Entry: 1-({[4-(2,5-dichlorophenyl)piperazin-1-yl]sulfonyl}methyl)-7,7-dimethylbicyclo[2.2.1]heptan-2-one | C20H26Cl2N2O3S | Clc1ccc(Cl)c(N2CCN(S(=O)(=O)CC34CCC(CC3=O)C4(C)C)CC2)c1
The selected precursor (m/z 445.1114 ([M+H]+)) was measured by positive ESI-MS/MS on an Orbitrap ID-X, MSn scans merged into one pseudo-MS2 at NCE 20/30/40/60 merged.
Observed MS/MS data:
Dominant [30-100%]: 445.113 215.074 151.112 123.117 109.101 81.070 43.018 | Intermediate [5-30%]: 231.045 144.080 133.101 107.085 93.070 91.054 79.054 67.054 65.038
